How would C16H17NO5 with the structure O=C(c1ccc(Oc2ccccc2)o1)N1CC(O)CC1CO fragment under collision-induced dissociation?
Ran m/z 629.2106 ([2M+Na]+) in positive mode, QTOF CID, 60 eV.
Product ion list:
TALL [30-100%]:
326.101 [C16H17NNaO5+]
MEDIUM [5-30%]:
148.077 [C9H10NO+], 151.054, 179.087
